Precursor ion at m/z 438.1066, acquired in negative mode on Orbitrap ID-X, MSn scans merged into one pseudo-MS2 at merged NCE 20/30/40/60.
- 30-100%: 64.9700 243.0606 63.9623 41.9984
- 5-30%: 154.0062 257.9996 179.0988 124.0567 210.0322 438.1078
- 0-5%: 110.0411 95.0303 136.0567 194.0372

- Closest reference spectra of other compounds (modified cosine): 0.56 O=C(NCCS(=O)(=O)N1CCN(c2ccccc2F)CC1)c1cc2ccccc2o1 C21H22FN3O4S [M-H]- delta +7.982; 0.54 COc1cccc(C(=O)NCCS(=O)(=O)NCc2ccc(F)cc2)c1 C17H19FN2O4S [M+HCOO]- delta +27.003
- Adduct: [M-H]-
- What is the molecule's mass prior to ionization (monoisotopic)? 439.1133
- Molecular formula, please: C20H23ClFN3O3S
- Detected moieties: amide, aniline nitrogen, sulfonamide, benzene ring, piperazine, aryl fluoride, aryl chloride
- Connectivity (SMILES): O=C(NCCCS(=O)(=O)N1CCN(c2ccc(F)cc2)CC1)c1ccc(Cl)cc1
